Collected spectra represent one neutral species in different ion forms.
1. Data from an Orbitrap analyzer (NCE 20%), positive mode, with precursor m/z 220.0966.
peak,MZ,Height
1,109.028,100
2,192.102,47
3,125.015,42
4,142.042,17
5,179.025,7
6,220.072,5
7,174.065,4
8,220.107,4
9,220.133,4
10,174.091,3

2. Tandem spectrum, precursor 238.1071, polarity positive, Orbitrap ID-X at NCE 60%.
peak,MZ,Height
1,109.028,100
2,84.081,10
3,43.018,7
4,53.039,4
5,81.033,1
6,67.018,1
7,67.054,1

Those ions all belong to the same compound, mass 237.0999 from 220.0966 as [M+H-H2O]+, 237.0998 from 238.1071 as [M+H]+.
MolecularFormula: C12H15NO4. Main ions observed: from the [M+H-H2O]+ precursor, 192.102 C11H14NO2+; 109.028 C6H5O2+. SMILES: Cc1occc1C(=O)NC1(C(=O)O)CCCC1.
